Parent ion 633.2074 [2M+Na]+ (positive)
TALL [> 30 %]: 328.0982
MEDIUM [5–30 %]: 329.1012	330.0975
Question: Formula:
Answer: C16H19NO3S
Question: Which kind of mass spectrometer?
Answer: Bruker timsTOF Pro 2
Question: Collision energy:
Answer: stepped 20/40/60 eV
Question: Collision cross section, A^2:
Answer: 253.2
